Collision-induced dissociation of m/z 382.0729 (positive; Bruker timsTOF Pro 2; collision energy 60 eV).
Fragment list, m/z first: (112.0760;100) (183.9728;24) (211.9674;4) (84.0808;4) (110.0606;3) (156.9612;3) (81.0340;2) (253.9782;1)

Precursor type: [M+H]+
Neutral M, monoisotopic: 381.0647
What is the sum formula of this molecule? C17H17Cl2N3O3
Main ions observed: 211.9674 C9H4Cl2NO+; 183.9728 C8H4Cl2N+; 112.0760 C6H10NO+; 110.0606 C6H8NO+; 84.0808 C5H10N+
2D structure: C1C(=O)N(C)CCC1NC(=O)c1nc(-c2ccc(Cl)c(Cl)c2)oc1C
Identity: 2-(3,4-dichlorophenyl)-5-methyl-N-(1-methyl-2-oxopiperidin-4-yl)-1,3-oxazole-4-carboxamide
